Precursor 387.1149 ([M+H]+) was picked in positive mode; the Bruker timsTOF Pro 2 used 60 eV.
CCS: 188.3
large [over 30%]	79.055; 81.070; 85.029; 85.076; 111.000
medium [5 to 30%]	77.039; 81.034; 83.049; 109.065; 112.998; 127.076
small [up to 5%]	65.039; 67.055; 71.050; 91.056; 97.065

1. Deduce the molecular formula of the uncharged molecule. C17H23ClN2O4S
2. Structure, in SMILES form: O=C(CCC1CCCO1)N1CCN(S(=O)(=O)c2cccc(Cl)c2)CC1
